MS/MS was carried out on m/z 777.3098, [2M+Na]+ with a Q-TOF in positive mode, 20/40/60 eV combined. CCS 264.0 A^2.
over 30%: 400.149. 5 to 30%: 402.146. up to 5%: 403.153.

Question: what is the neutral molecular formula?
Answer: C19H27N3OS2
Question: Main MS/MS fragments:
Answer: 400.149 C19H27N3NaOS2+
